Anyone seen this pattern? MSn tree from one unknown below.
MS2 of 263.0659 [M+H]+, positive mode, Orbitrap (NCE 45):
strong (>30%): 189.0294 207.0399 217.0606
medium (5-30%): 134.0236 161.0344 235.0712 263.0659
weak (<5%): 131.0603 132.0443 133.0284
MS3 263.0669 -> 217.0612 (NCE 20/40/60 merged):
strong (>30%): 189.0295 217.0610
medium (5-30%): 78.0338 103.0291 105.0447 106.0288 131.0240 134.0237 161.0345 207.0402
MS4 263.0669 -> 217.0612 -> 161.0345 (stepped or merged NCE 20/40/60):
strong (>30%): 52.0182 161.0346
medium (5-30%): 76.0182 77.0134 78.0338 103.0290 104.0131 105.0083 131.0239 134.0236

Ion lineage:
C12H11N2O5+ -(CH2O2)-> C11H9N2O3+ -(C3H4O)-> C8H5N2O2+
Q: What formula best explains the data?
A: C12H10N2O5
Q: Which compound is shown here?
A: cinoxacin
Q: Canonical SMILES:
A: CCn1nc(C(=O)O)c(=O)c2cc3c(cc21)OCO3
